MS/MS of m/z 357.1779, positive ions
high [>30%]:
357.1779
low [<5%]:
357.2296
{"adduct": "[M+Na]+", "candidate_formulas": "C12H27N6O3P (+1.4 ppm), C18H26N2O4 (-1.7 ppm), C11H23FN8O3 (+2.9 ppm), C9H25F3N8S (+3.5 ppm), C11H26N8O2S (-3.8 ppm); 12 CHNOPSFCl formulas within 5 ppm", "formula": "C18H26N2O4", "instrument": "Orbitrap ID-X", "collision_energy": "stepped or merged NCE 20/45/60"}
